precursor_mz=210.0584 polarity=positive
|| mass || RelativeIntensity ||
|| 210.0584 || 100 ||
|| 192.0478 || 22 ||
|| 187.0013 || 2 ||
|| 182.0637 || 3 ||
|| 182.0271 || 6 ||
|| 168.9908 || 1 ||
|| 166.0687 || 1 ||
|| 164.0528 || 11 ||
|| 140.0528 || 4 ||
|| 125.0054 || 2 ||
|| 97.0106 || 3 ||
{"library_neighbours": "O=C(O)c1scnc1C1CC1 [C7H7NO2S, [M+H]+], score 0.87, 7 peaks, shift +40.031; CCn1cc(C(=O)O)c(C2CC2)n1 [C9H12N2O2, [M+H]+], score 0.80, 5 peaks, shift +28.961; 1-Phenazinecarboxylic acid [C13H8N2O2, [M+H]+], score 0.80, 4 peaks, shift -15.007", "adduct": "[M+H]+", "candidate_formulas": "C10H11NO2S (+0.4 ppm), C8H5F2N5 (-0.9 ppm), C5H12ClN5S (+4.4 ppm)", "formula": "C10H11NO2S", "neutral_losses": "H2O (water) to 192.0478, C2H4 (ethylene) to 182.0271, CH2O2 (formic acid (or H2O + CO)) to 164.0528", "smiles": "s1c(C2CC2)nc(C2CC2)c1C(=O)O", "instrument": "Orbitrap ID-X", "collision_energy": "NCE 20%"}
